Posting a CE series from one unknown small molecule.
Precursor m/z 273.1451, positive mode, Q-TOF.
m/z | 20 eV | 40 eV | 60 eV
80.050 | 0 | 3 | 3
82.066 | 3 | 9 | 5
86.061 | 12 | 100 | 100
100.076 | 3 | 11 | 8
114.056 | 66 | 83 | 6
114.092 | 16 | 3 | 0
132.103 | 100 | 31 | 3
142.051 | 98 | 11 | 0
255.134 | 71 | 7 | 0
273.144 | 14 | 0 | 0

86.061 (C4H8NO+) becomes the base peak at high energy, while 132.103 (C6H14NO2+) holds that role at low energy.
1. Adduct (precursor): [M+H]+
2. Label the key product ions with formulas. 255.134 C12H19N2O4+, 142.051 C6H8NO3+, 132.103 C6H14NO2+, 114.092 C6H12NO+, 114.056 C5H8NO2+, 100.076 C5H10NO+, 86.061 C4H8NO+
3. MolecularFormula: C12H20N2O5
4. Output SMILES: COC1CC(CO)N(C(=O)CN2CCOCC2=O)C1
